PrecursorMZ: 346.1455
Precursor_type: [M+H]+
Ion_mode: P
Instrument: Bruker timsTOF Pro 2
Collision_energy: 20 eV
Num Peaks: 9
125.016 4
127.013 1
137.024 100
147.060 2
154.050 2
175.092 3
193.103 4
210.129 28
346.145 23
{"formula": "C19H20FNO4", "fragments": "210.129 C12H17FNO+; 193.103 C12H14FO+; 175.092 C12H12F+; 137.024 C7H5O3+", "smiles": "C1COCCC1(CNC(=O)c1ccc(O)cc1O)c1ccc(F)cc1"}
